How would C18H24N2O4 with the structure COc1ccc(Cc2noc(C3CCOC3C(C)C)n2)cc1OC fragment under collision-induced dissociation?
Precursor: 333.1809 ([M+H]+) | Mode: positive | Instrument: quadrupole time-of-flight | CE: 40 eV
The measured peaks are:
91.0552;0.04 C7H7+
95.0863;0.03 C7H11+
107.0498;0.13 C7H7O+
108.0573;0.06 C7H8O+
135.0447;0.04 C8H7O2+
136.0519;0.04 C8H8O2+
147.0560;0.18 C8H7N2O+
151.0759;1.00 C9H11O2+
160.0643;0.06 C9H8N2O+
162.0794;0.58 C9H10N2O+
163.0531;0.05
166.0871;0.04 C9H12NO2+
173.0354;0.13 C9H5N2O2+
177.0725;0.09
178.0748;0.09 C9H10N2O2+
188.0587;0.32 C10H8N2O2+
189.0303;0.04
193.0979;0.18 C10H13N2O2+
204.0538;0.05 C10H8N2O3+
219.0778;0.05 C11H11N2O3+
Collision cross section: 180.4
